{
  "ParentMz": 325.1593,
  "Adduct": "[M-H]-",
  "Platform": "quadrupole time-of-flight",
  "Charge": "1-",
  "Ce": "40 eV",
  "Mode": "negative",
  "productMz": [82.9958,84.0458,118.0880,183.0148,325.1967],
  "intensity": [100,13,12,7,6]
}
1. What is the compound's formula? C16H26N2O3S
2. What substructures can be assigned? alcohol; methoxy; urea; thiophene
3. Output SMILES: COCC(O)CN(C)C(=O)NC(c1cccs1)C1CCCC1
4. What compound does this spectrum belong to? 1-[cyclopentyl(thiophen-2-yl)methyl]-3-(2-hydroxy-3-methoxypropyl)-3-methylurea
